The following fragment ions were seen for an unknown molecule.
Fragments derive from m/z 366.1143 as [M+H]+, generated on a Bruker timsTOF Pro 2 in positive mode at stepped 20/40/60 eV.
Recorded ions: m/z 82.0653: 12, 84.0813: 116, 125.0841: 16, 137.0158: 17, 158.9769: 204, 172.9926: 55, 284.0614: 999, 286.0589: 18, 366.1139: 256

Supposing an [M+H]+ ion, M works out to 366.1143 - 1.0073 = 365.1070 Da.
Of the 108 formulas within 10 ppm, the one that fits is C18H21Cl2N3O (+2.3 ppm, RDBE 9).
My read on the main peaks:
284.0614 C14H16Cl2NO+, loss of C4H6N2
172.9926 C8H7Cl2+, loss of C10H15N3O
158.9769 C7H5Cl2+, loss of C11H17N3O
84.0813 C5H10N+, loss of C13H12Cl2N2O
Each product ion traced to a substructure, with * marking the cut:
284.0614 *CC1CCCN1C(=O)CCc1ccc(Cl)cc1Cl
172.9926 *CCc1ccc(Cl)cc1Cl
158.9769 *Cc1ccc(Cl)cc1Cl
84.0813 *CC1CCCN1*
Top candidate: 3-(2,4-dichlorophenyl)-1-{2-[(2-methyl-1H-imidazol-1-yl)methyl]pyrrolidin-1-yl}propan-1-one, C18H21Cl2N3O, SMILES Cc1nccn1CC1CCCN1C(=O)CCc1ccc(Cl)cc1Cl
